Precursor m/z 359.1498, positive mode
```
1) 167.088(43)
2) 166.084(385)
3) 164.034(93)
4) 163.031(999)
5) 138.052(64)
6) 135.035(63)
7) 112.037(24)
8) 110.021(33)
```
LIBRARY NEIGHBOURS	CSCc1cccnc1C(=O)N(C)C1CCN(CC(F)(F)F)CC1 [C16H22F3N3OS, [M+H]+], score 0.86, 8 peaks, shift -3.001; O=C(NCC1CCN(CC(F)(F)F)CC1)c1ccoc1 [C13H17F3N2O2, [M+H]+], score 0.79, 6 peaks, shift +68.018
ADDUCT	[M+H]+
FORMULA	C16H18F4N4O
PRECURSOR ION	C16H19F4N4O+
FRAGMENTS	166.084 C7H11F3N+, 163.031 C8H4FN2O+, 138.052 C5H7F3N+, 135.035 C7H4FN2+, 110.021 C3H3F3N+
SMILES	CN(C(=O)c1ccc2[nH]cnc2c1F)C1CCN(CC(F)(F)F)CC1
INSTRUMENT	Bruker timsTOF Pro 2
COLLISION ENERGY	40 eV
CCS	177.6
